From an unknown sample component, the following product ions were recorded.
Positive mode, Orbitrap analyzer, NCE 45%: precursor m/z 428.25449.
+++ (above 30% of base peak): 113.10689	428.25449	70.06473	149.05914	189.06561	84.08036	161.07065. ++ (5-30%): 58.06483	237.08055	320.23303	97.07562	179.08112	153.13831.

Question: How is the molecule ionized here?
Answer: [M+H]+
Question: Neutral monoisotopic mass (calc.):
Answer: 427.2471
Question: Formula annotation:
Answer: C24H33N3O4
Question: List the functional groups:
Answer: amide; tertiary amine; benzene ring; piperidine; piperazine; alkyne
Question: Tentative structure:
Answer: CC1Oc2ccccc2OC1C(=O)N1CCC(OCC#CCN2CCN(C)CC2)CC1
